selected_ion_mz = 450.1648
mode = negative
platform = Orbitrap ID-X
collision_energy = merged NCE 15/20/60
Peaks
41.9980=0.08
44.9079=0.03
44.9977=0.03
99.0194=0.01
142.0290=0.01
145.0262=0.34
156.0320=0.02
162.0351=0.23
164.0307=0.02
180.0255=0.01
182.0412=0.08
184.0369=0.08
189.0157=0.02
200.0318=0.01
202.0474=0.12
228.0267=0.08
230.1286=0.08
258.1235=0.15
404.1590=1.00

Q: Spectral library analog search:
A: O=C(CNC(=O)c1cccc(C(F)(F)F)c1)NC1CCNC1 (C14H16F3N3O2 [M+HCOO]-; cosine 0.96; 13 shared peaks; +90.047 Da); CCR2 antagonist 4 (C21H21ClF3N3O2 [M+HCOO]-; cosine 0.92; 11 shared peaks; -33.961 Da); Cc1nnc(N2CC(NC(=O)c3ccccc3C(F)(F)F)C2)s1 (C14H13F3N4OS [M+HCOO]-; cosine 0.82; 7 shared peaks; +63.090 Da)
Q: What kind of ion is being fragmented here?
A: [M+HCOO]-
Q: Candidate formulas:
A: C21H22F3N3O2 (+0.5 ppm), C24H21F2N3O (+3.3 ppm), C14H28FNO11 (+4.8 ppm), C16H25F2N5O3S (+4.9 ppm); 60 CHNOPSFCl formulas within 5 ppm
Q: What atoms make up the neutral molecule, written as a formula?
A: C21H22F3N3O2
Q: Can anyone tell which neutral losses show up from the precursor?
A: CH2O2 (formic acid from the adduct) to 404.1590
Q: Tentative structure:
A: O=C(CNC(=O)c1cccc(C(F)(F)F)c1)NC1CCN(Cc2ccccc2)C1
